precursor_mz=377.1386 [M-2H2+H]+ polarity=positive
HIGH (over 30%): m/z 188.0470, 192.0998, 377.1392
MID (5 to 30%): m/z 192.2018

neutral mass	380.1649
formula	C21H21FN4O2
smiles	C1CC(c2nc(-c3c4n(c(C)cc3=O)CCC4)no2)CN1c1ccccc1F
instrument	Bruker timsTOF Pro 2
collision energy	20 eV
ccs	191.6
